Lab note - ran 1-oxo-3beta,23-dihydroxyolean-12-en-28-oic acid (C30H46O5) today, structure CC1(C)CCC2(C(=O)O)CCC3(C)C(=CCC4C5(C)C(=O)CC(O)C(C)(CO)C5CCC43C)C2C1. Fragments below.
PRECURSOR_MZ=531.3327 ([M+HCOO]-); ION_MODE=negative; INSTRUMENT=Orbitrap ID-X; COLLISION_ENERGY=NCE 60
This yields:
44.9978 (Intensität 0.06) CHO2-,
71.0498 (Intensität 0.12) C4H7O-,
391.2981 (Intensität 0.20),
485.3254 (Intensität 1.00) C30H45O5-
